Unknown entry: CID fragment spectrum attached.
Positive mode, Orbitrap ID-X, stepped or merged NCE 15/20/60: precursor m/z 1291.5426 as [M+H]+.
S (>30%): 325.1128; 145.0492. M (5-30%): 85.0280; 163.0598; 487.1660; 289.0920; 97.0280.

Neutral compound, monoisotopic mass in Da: 1290.5364. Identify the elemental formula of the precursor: C56H91O33+. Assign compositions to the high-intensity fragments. 487.1660 C18H31O15+; 163.0598 C6H11O5+; 145.0492 C6H9O4+; 97.0280 C5H5O2+; 85.0280 C4H5O2+. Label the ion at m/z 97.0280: C5H5O2+. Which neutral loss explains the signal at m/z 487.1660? C38H60O18. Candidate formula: C56H90O33. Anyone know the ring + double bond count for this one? 12. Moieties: ester, alcohol, glycoside. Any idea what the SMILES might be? C(O)C1OC(OC2C(O)C(CO)OC(OC(=O)C3(C)CCCC4(C)C5CCC6(OC7OC(CO)C(O)C(OC8OC(CO)C(O)C(O)C8O)C7OC7OC(CO)C(O)C(O)C7O)CC5(CCC34)CC6=C)C2OC2OC(CO)C(O)C(O)C2O)C(O)C(O)C1O. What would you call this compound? Rebaudioside m.
